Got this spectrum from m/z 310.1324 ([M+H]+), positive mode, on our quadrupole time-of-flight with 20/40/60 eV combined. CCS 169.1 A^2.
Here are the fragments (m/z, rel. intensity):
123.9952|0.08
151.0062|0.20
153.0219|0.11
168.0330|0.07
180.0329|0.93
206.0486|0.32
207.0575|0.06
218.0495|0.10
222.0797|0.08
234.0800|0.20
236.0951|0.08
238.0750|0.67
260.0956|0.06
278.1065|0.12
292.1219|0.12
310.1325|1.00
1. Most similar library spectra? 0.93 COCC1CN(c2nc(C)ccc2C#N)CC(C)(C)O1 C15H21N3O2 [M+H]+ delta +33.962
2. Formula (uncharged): C15H20ClN3O2
3. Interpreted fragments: 238.0750 C11H13ClN3O+; 206.0486 C10H9ClN3+; 180.0329 C8H7ClN3+
4. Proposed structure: c1(C#N)c(N2CC(COC)OC(C)(C)C2)ncc(Cl)c1C
